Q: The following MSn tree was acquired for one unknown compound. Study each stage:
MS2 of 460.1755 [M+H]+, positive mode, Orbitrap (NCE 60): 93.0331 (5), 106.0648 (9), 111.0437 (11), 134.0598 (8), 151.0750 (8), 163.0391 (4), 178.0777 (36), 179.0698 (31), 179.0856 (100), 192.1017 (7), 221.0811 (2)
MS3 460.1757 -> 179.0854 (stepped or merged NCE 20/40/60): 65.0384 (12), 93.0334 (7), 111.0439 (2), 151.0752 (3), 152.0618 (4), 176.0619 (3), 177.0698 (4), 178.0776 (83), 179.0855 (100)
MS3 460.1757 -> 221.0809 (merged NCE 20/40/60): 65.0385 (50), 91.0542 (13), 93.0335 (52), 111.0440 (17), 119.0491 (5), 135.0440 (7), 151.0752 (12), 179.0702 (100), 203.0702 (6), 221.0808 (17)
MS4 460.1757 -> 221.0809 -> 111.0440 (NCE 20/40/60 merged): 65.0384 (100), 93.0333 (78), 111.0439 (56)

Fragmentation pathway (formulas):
C27H26NO6+ -(C13H15NO6)-> C14H11+
C27H26NO6+ -(C15H13NO2)-> C12H13O4+
1. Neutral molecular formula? C27H25NO6
2. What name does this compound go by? Fmoc-DOPA(acetonide)-OH
3. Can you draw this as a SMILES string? CC1(C)Oc2ccc(CC(NC(=O)OCC3c4ccccc4-c4ccccc43)C(=O)O)cc2O1
